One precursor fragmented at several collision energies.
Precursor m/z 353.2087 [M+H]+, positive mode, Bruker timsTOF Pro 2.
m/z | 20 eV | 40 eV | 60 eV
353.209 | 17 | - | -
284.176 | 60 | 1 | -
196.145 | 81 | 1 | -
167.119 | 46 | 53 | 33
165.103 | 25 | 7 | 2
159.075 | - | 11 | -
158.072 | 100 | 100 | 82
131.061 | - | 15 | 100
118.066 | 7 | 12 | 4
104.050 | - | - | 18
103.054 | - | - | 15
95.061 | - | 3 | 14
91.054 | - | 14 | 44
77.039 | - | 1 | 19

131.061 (C8H7N2+) becomes the base peak at high energy, while 158.072 (C9H8N3+) holds that role at low energy.
1. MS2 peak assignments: 284.176 C17H22N3O+; 196.145 C10H18N3O+; 167.119 C9H15N2O+; 165.103 C9H13N2O+; 158.072 C9H8N3+; 131.061 C8H7N2+; 118.066 C8H8N+; 104.050 C7H6N+
2. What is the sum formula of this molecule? C19H24N6O
3. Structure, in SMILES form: Cn1nccc1C1OCCCC1CNC(c1ccccc1)c1nnc[nH]1
